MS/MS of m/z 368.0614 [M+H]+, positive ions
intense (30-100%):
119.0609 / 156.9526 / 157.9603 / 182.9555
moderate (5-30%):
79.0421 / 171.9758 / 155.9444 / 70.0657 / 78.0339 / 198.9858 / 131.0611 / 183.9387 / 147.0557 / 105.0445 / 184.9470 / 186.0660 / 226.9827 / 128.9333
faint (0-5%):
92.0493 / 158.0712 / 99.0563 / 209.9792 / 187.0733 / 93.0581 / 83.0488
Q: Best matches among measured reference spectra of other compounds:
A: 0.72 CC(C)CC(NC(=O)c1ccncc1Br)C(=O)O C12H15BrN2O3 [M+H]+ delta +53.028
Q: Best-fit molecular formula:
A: C15H18BrN3O3
Q: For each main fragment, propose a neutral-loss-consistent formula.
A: 182.9555 C6H4BrN2+; 157.9603 C5H5BrN+; 156.9526 C5H4BrN+; 155.9444 C5H3BrN+; 119.0609 C7H7N2+; 79.0421 C5H5N+; 78.0339 C5H4N+; 70.0657 C4H8N+
Q: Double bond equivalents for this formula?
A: 8
Q: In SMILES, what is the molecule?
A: C1(N2CCC(NC(=O)c3ccncc3Br)C2=O)CCOCC1
Q: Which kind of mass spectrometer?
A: Bruker timsTOF Pro 2
Q: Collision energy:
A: 60 eV
Q: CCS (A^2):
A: 187.1
